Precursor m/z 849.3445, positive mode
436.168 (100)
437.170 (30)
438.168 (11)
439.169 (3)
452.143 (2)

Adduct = [2M+Na]+
Formula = C22H27N3O3S
Instrument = Bruker timsTOF Pro 2
Collision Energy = 20 eV
Ccs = 279.4
